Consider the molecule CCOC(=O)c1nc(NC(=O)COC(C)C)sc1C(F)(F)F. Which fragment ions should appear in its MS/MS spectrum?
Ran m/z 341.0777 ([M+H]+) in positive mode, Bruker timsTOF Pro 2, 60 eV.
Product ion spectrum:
add_peak(166.9893, 1.00)
add_peak(139.9782, 0.49)
add_peak(112.9669, 0.41)
add_peak(194.9841, 0.27)
add_peak(178.9890, 0.14)
add_peak(119.9721, 0.12)
add_peak(206.9844, 0.10)
add_peak(168.9848, 0.06)
add_peak(69.9745, 0.05)
add_peak(179.9735, 0.03)
add_peak(135.0163, 0.03)
add_peak(124.9668, 0.03)
CCS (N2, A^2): 172.2
